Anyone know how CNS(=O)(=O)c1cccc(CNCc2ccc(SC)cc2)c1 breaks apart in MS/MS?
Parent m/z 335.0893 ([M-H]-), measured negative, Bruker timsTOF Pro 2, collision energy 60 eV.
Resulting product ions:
63.962 | 27 <O2S->
64.970 | 26 <HO2S->
93.997 | 100 <CH4NO2S->
107.051 | 25
122.020 | 48 <C7H6S->
135.028 | 12 <C8H7S->
170.029 | 14 <C7H8NO2S->
197.038 | 39 <C8H9N2O2S->
Collision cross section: 178.0
